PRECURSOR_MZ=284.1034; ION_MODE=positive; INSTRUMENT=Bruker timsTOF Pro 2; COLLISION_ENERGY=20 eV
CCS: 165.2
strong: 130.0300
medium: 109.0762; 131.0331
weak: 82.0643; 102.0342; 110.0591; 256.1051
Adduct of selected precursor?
[M+H]+
Which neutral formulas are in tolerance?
C15H13N3O3 (+1.5 ppm), C7H14F5N3O3 (+2.1 ppm), C10H14ClN7O (+4.5 ppm), C9H15F2N3O5 (-6.5 ppm), C7H18ClN7OS (-7.4 ppm); 30 CHNOPSFCl formulas within 10 ppm
Assigned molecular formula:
C15H13N3O3
Compound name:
4-cyano-N-cyclopropyl-N-(2,5-dioxopyrrolidin-3-yl)benzamide
SMILES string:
N#Cc1ccc(C(=O)N(C2CC2)C2CC(=O)NC2=O)cc1
